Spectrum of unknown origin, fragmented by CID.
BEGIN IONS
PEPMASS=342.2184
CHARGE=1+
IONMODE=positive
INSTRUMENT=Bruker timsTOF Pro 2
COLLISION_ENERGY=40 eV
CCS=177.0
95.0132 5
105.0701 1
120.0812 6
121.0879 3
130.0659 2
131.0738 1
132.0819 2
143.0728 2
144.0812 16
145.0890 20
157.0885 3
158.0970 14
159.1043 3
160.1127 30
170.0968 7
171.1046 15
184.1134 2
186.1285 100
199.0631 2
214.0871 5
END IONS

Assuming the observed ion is [M+H]+, M is 342.2184 - 1.0073 = 341.2111 Da.
Tolerance 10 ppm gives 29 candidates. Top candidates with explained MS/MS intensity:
C13H27N9S +0.3 ppm, 93%
C20H27N3O2 +2.3 ppm, 99%
C25H27N -9.5 ppm, 94%
Assigning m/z 95.0132 as C5H3O2+ works for C20H27N3O2; the same peak has no subformula in C25H27N.
Fragments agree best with C20H27N3O2, which has 9 rings plus double bonds and a +2.3 ppm error.
Identify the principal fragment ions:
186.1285 C13H16N+, loss of C7H12N2O2
171.1046 C12H13N+, loss of C8H15N2O2
170.0968 C12H12N+, loss of C8H16N2O2
160.1127 C11H14N+, loss of C9H14N2O2
158.0970 C11H12N+, loss of C9H16N2O2
145.0890 C10H11N+, loss of C10H17N2O2
144.0812 C10H10N+, loss of C10H18N2O2
Pretty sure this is N1(C(=O)c2ccoc2)CCC(Nc2ccc(C)cc2CN(C)C)CC1 - formula checks out as C20H27N3O2.
